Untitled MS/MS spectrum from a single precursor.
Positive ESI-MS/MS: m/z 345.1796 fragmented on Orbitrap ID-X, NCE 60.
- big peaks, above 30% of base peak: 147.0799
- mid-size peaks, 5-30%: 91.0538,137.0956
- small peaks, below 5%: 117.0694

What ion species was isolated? [M+H]+. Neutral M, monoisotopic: 344.1736. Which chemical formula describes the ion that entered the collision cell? C19H25N2O4+. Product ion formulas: 147.0799 C10H11O+, 117.0694 C9H9+, 91.0538 C7H7+. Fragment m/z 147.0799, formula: C10H11O+. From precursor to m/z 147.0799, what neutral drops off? C9H14N2O3. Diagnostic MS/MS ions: 91.0538 = benzyl/tropylium. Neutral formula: C19H24N2O4. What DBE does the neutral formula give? 9. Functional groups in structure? amide, imide, benzene ring, piperidine, morpholine. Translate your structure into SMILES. CCCc1ccc(C(=O)N2CCC(N3C(=O)COCC3=O)CC2)cc1.
